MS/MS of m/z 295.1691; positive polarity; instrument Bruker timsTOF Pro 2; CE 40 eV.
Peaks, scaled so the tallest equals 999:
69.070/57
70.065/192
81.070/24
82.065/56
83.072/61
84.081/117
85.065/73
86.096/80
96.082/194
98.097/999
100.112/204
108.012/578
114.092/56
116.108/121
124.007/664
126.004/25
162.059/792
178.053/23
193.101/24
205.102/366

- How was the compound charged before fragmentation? [M+H]+
- Formula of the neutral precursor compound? C12H26N2O4S
- Which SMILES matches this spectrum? CN(CC(C)(CO)CO)S(=O)(=O)N1CCCCCC1
